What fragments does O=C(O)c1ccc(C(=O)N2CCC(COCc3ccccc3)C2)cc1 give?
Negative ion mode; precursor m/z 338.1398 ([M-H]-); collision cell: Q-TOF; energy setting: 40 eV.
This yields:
77.040:999[C6H5-] 91.055:52[C7H7-] 92.051:33[C6H6N-] 105.035:183[C7H5O-] 107.051:304[C7H7O-] 108.045:25[C6H6NO-] 110.061:118[C6H8NO-] 119.051:230[C8H7O-] 120.046:217[C7H6NO-] 134.064:25[C8H8NO-] 144.046:70[C9H6NO-] 146.061:428[C9H8NO-] 160.076:113[C10H10NO-] 167.085:29 186.092:125[C12H12NO-] 188.107:63 195.083:38 210.093:178 264.135:52
Ion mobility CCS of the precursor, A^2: 186.2
